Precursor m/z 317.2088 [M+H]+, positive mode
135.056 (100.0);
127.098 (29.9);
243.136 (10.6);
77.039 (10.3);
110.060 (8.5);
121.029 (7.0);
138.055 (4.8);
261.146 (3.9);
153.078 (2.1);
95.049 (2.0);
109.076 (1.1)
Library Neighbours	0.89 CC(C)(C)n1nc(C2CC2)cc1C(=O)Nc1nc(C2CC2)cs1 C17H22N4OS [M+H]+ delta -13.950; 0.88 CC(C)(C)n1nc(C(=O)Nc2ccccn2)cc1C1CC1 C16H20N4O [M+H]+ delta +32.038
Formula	C16H24N6O
Fragments	261.146 C12H17N6O+, 243.136 C12H15N6+, 138.055 C5H6N4O+, 135.056 C7H7N2O+, 127.098 C5H11N4+
Neutral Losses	C4H8 (butene) to 261.146
Smiles	c1(C2CC2)cc(C(=O)Nc2nnc(C(C)C)[nH]2)nn1C(C)(C)C
Instrument	Bruker timsTOF Pro 2
Collision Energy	40 eV
Ccs	186.1
